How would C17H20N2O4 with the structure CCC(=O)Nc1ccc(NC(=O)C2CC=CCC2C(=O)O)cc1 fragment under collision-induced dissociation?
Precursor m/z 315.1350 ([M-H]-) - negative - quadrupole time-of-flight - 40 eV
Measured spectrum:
106.054 26
107.051 20
133.030 5
133.040 12
151.039 11
163.087 100
189.068 34
269.131 4
271.145 10
